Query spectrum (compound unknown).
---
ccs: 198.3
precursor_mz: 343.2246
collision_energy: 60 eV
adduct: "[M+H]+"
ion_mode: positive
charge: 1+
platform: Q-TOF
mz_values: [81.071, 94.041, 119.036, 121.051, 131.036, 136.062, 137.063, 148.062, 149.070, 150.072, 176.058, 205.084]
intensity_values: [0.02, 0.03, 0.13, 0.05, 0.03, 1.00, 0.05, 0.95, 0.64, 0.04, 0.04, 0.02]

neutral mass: 342.2168
precursor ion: C18H27N6O+
fragments: 148.062 C6H6N5+; 136.062 C5H6N5+; 119.036 C5H3N4+
diagnostic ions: 136.062 = protonated adenine
formula: C18H26N6O
rdbe: 9
groups: amide; imidazole; pyrimidine
smiles: CC1(C)C2CCC(CCNC(=O)Cn3cnc4c(N)ncnc43)C1C2
name: 2-(6-amino-9H-purin-9-yl)-N-{2-[(1S,2S,5S)-6,6-dimethylbicyclo[3.1.1]heptan-2-yl]ethyl}acetamide
